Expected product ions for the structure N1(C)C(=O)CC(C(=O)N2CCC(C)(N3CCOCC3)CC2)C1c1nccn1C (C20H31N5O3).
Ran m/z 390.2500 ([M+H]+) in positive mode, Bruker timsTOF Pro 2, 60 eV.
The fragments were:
mass/charge  Relative intensity [%]  Annotation
124.087  100  C6H10N3+
124.040  99  C6H6NO2+
83.060  69  C4H7N2+
178.098  62  C9H12N3O+
82.065  60  C5H8N+
121.077  57  C7H9N2+
119.061  36  C7H7N2+
96.081  36  C6H10N+
149.071  33  C8H9N2O+
114.055  30  C5H8NO2+
175.051  28  C9H7N2O2+
109.040  23  C5H5N2O+
206.093  23  C10H12N3O2+
96.045  20  C5H6NO+
147.055  20  C8H7N2O+
88.076  18  C4H10NO+
123.055  18  C6H7N2O+
183.113  14  C9H15N2O2+
162.103  13  C9H12N3+
79.054  12  C6H7+
